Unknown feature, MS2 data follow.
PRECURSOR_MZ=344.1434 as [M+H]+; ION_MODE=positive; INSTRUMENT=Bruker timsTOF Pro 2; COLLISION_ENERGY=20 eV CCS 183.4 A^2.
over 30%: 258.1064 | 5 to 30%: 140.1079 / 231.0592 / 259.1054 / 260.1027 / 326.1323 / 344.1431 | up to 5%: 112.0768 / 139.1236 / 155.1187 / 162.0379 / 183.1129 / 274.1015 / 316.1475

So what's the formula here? C18H21N3O2S
Record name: 1-ethyl-3,3-dimethyl-4-(4-phenyl-1,3-thiazole-2-carbonyl)piperazin-2-one
Structure, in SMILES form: CCN1CCN(C(=O)c2nc(-c3ccccc3)cs2)C(C)(C)C1=O
